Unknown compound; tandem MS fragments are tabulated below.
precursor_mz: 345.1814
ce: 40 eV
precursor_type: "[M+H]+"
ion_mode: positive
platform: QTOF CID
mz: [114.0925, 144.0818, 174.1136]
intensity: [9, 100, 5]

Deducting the [M+H]+ adduct from the precursor gives 345.1814 - 1.0073 = 344.1741 Da.
Entry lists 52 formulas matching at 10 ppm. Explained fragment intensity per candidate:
C12H24N8O2S -0.5 ppm, 100%
C19H24N2O4 +1.5 ppm, 100%
C16H25FN2O5 -1.8 ppm, 100%
Coverage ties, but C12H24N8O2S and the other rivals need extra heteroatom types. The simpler C19H24N2O4 is right (+1.5 ppm; RDBE 9).
The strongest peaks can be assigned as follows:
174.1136 C8H16NO3+, loss of C11H9NO
144.0818 C10H10N+, loss of C9H15NO4
114.0925 C6H12NO+, loss of C13H13NO3
Result: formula C19H24N2O4, SMILES Cn1cc(CC(=O)N(CCC(=O)O)CC2CCCO2)c2ccccc21
